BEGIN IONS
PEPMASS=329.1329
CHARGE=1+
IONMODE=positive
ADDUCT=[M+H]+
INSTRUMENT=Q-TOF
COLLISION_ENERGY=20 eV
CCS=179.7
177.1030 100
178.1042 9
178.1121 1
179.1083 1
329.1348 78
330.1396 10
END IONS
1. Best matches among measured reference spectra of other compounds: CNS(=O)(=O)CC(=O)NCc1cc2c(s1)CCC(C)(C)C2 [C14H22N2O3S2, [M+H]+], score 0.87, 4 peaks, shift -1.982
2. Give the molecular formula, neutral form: C13H15F3N6O
3. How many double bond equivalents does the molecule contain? 8
4. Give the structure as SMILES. O=C(Nc1nnc(C(F)(F)F)[nH]1)c1cc(C2CCCCC2)n[nH]1
